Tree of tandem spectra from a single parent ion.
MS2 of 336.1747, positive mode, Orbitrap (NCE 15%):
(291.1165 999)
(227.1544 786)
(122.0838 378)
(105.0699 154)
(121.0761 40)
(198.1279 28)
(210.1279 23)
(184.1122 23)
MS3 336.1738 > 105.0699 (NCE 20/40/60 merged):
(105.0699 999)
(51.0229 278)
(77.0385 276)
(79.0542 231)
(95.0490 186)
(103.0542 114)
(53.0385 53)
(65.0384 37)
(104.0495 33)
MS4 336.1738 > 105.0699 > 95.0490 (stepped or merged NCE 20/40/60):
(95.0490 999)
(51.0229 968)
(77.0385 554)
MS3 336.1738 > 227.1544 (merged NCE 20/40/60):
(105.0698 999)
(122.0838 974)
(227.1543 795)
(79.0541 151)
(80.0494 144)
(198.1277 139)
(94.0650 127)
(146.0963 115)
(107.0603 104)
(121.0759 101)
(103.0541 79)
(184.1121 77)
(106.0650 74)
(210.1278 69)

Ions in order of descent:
C17H26N3O2S+ -(C9H17N3O2S)-> C8H9+
Which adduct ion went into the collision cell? [M+H]+
Composition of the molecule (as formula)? C17H25N3O2S
SMILES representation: c1cc(C(CNS(=O)(=O)Cc2cccc(C)c2)N(C)C)n(C)c1
